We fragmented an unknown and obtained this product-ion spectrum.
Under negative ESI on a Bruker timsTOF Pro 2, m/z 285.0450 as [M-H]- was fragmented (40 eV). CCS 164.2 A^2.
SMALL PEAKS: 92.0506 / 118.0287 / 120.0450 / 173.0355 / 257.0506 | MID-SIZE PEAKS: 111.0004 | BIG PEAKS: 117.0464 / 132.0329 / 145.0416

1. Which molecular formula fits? C15H11ClN2O2
2. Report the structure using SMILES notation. O=C1CN(C(=O)c2ccc(Cl)cc2)c2ccccc2N1
